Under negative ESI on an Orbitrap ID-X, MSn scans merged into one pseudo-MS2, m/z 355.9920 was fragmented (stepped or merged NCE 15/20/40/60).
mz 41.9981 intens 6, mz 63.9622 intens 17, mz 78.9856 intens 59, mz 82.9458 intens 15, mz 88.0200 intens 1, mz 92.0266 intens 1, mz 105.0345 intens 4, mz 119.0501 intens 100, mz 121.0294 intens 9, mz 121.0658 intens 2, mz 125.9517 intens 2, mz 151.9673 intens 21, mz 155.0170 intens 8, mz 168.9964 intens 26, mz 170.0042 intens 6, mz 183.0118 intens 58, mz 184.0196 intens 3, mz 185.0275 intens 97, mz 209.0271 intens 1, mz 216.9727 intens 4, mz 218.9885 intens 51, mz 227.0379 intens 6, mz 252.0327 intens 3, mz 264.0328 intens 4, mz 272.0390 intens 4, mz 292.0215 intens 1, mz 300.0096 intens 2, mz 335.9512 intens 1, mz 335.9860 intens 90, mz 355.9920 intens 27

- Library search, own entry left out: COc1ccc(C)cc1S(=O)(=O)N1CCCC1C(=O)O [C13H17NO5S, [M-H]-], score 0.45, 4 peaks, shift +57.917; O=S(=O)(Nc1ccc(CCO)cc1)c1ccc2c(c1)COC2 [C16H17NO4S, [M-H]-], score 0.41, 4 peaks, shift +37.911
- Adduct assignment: [M-H]-
- Formula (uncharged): C12H14Cl2FNO4S
- What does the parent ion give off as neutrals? FH (hydrogen fluoride) to 335.9860
- Assigned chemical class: Benzenoids > Benzene and substituted derivatives > Benzenesulfonyl compounds
- Structure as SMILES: c1cc(S(C)(=O)=O)ccc1C(O)C(CF)NC(=O)C(Cl)Cl
- Which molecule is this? Florfenicol
